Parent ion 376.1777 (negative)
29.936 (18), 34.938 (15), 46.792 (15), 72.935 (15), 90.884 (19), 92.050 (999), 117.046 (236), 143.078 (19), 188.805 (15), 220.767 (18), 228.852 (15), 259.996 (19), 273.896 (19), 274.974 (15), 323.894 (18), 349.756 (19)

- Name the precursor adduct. [M-H]-
- Neutral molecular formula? C21H23N5O2
- Functional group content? amide, benzene ring
- Can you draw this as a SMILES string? C(=O)(c1cnn(-c2ccccc2)n1)N(CCC)CC(=O)Nc1ccccc1C
- Instrument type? Bruker timsTOF Pro 2
- Collision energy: 40 eV
- CCS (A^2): 202.8
